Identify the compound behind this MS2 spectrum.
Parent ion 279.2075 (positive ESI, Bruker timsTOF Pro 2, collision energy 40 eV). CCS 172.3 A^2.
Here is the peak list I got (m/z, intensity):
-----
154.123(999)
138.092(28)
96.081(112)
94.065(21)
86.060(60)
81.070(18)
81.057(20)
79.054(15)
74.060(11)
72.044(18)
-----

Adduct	[M+H]+
Formula	C16H26N2O2
Smiles	CC(C)(C)c1cnc(CN2CCOC3CCCCC32)o1
